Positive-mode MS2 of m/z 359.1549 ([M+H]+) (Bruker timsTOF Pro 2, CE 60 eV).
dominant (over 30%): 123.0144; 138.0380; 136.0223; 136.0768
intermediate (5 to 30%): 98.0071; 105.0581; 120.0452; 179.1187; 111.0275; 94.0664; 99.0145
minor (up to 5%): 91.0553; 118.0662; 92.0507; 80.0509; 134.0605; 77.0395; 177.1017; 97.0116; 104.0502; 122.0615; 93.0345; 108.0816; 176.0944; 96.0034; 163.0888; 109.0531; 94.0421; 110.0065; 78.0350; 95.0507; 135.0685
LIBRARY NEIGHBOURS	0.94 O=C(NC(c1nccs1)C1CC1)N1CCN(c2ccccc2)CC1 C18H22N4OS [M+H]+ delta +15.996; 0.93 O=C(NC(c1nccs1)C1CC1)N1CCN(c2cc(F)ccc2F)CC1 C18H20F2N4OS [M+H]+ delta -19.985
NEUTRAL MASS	358.1463
FORMULA	C18H22N4O2S
FRAGMENTS	138.0380 C7H8NS+; 136.0223 C7H6NS+; 123.0144 C6H5NS+
GROUPS	phenol, aniline nitrogen, urea, benzene ring, piperazine, thiazole
SMILES	O=C(NC(c1nccs1)C1CC1)N1CCN(c2ccccc2O)CC1
